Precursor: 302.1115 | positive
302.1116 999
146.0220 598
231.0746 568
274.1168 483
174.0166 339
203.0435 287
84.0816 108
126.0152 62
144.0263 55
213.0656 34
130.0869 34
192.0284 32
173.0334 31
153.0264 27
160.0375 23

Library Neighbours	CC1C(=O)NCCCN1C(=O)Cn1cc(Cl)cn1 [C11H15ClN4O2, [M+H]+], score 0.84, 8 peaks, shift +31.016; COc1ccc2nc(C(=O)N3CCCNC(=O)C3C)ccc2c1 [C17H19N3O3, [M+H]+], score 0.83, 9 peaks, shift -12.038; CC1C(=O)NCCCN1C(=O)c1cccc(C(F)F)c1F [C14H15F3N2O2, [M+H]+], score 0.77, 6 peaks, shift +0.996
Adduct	[M+H]+
Neutral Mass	301.1038
Candidate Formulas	C13H14F3N3O2 (+1.4 ppm), C11H11N9O2 (+2.2 ppm), C9H21FN3O3PS (+5.6 ppm), C10H15N5O6 (+6.6 ppm); 37 CHNOPSFCl formulas within 10 ppm
Formula	C13H14F3N3O2
Fragments	274.1168 C12H15F3N3O+, 231.0746 C10H10F3N2O+, 203.0435 C8H6F3N2O+, 174.0166 C7H3F3NO+, 146.0220 C6H3F3N+
Groups	amide, lactam, pyridine, trifluoromethyl
Smiles	C1CCNC(=O)C(C)N1C(=O)c1cccc(C(F)(F)F)n1
Instrument	Bruker timsTOF Pro 2
Collision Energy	stepped 20/40/60 eV
Ccs	162.4
